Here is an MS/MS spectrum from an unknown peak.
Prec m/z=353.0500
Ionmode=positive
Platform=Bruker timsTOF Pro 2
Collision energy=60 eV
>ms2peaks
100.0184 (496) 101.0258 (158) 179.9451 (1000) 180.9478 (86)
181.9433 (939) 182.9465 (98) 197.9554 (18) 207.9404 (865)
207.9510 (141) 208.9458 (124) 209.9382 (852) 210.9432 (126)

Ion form [M+H]+; neutral M computed as 353.0500 - 1.0073 = 352.0427.
Allowing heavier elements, C15H17BrN2O3 fits at +1.3 ppm (RDBE 8).
Here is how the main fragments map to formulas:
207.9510 C9H5BrO+, loss of C6H13N2O2
207.9404 C8H3BrNO+, loss of C7H15NO2
179.9451 C7H3BrN+, loss of C8H15NO3
101.0258 C7H3N+, loss of C8H15BrNO3
100.0184 C7H2N+, loss of C8H16BrNO3
Here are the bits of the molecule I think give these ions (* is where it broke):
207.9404 *C(=O)c1cccc(C#N)c1Br
179.9451 *c1cccc(C#N)c1Br
101.0258 *c1cccc(C#N)c1*
100.0184 *c1cccc(C#N)c1*
Everything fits 2-bromo-3-[3-(2-methoxyethyl)morpholine-4-carbonyl]benzonitrile, C15H17BrN2O3, SMILES COCCC1COCCN1C(=O)c1cccc(C#N)c1Br.
Stereo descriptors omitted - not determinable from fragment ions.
